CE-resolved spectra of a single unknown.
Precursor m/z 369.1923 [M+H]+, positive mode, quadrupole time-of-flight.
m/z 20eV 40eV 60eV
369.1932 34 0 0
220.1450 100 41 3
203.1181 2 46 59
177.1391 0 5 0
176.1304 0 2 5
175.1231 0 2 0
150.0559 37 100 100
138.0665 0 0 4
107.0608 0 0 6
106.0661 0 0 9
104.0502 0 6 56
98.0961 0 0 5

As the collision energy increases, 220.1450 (C12H18N3O+) gives way to 150.0559 (C8H8NO2+) as the dominant ion.
Which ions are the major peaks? 220.1450 C12H18N3O+; 203.1181 C12H15N2O+; 150.0559 C8H8NO2+; 104.0502 C7H6N+. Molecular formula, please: C20H24N4O3. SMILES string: O=C(NC(Cc1ccncc1)C(=O)O)c1ccc(N2CCCCCC2)nc1.
